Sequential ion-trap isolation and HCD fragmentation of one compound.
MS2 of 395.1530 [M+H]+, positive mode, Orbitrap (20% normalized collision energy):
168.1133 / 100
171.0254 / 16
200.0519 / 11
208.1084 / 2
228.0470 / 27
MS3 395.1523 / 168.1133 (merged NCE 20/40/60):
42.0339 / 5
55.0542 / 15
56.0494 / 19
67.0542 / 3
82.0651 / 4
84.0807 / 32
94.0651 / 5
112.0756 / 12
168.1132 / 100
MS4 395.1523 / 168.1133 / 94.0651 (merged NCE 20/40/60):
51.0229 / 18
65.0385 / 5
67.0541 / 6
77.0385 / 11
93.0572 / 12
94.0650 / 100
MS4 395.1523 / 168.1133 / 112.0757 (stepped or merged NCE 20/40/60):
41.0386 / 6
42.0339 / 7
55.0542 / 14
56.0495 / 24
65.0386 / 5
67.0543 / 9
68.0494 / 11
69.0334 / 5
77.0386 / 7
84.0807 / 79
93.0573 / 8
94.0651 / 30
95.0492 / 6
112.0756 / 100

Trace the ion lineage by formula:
C18H21F2N4O4+, minus C10H7F2NO3 gives C8H14N3O+, minus C2H6N2O gives C6H8N+
C18H21F2N4O4+, minus C10H7F2NO3 gives C8H14N3O+, minus C2H4N2 gives C6H10NO+
1. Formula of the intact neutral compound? C18H20F2N4O4
2. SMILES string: Cc1noc(C2CCN(C(=O)CNC(=O)c3ccccc3OC(F)F)CC2)n1
